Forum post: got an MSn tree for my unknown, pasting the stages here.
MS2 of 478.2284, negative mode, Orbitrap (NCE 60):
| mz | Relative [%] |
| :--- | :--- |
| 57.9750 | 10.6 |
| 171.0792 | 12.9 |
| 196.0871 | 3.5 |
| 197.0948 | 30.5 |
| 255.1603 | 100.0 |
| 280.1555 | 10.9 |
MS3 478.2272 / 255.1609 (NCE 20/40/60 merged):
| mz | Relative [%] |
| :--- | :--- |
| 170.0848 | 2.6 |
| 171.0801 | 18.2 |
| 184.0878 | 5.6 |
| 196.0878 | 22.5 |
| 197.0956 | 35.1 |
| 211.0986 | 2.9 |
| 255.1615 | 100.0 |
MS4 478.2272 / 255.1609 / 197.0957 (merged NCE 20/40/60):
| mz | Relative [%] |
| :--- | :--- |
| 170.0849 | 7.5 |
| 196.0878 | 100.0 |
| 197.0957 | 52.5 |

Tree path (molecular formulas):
C26H32N5O2S-, minus C11H13NO2S gives C15H19N4-, minus C3H8N gives C12H11N3-
Which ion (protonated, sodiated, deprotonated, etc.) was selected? [M+HCOO]-. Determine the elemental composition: C25H31N5S. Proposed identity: 3-[4-METHYL-2-(4-METHYLPIPERAZIN-1-YL)QUINOLIN-6-YL]-1-[2-(3-METHYLPHENYL)ETHYL]THIOUREA. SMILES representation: Cc1cccc(CCNC(=S)Nc2ccc3nc(N4CCN(C)CC4)cc(C)c3c2)c1.
